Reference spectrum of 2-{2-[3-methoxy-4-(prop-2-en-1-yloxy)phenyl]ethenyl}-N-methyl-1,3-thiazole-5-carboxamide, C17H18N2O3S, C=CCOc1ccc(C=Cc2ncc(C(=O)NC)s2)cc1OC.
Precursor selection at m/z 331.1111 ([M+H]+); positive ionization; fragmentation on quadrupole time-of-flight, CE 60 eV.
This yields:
186.041 , 100
174.038 , 88
202.033 , 48 C11H8NOS+
204.047 , 45 C11H10NOS+
230.027 , 42 C12H8NO2S+
232.043 , 33 C12H10NO2S+
189.025 , 32
131.050 , 29 C9H7O+
145.053 , 27
91.055 , 25 C7H7+
158.061 , 24
173.030 , 23
170.061 , 21
128.050 , 20
162.038 , 20
175.034 , 19
Ion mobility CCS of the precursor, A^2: 188.7
